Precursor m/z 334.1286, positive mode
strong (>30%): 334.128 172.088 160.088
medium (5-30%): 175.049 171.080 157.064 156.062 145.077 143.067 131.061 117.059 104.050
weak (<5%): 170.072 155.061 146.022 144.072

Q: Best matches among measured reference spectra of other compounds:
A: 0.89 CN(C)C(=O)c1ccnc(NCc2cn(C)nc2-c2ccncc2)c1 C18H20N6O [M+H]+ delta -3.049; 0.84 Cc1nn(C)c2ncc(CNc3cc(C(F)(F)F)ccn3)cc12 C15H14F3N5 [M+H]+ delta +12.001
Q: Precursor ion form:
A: [M+H]+
Q: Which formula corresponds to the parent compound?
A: C16H14F3N5
Q: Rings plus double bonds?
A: 11
Q: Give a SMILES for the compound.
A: Cn1cc(CNc2cc(C(F)(F)F)ccn2)c(-c2ccncc2)n1
Q: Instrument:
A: Bruker timsTOF Pro 2
Q: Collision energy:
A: 20/40/60 eV combined
Q: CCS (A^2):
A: 178.2
